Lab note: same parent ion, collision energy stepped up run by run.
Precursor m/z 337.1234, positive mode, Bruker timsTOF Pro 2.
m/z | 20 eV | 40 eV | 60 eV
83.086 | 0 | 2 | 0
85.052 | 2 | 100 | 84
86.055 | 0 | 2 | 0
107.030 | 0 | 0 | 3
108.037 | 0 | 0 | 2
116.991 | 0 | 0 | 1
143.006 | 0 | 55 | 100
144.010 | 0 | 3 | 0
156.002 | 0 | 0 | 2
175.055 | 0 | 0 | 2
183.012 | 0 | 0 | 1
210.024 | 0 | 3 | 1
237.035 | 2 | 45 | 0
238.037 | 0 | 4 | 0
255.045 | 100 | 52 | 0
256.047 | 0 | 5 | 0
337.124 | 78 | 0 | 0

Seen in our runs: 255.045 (C10H9ClFN4O+) tops the low-energy scan, 143.006 (C7H5ClF+) tops the high-energy scan.
Ion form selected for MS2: [M+H]+
Key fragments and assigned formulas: 255.045 C10H9ClFN4O+; 237.035 C10H7ClFN4+; 143.006 C7H5ClF+; 85.052 C2H5N4+
Q: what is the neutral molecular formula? C16H18ClFN4O
Structure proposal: C1CCC(n2cnc(NC(=O)Cc3c(F)cccc3Cl)n2)CC1
